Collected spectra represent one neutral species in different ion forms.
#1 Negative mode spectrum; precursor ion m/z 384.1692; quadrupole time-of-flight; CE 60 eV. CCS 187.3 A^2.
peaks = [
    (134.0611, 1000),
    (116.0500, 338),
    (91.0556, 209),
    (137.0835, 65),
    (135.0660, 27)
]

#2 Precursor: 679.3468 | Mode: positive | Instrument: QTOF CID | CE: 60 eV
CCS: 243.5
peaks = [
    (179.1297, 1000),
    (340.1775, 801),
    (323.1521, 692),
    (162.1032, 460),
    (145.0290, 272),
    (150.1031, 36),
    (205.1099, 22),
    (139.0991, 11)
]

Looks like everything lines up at 339.1710 from 384.1692 as [M+HCOO]-, 339.1698 from 679.3468 as [2M+H]+ neutral.
Formula	C18H21N5O2
Fragments	from the [M+HCOO]- precursor, 137.0835 C6H9N4-; 134.0611 C8H8NO-; 116.0500 C8H6N-; 91.0556 C7H7-
Smiles	NC(=O)c1ccc(CC(=O)NCc2nnc(C3CC3)n2C2CC2)cc1
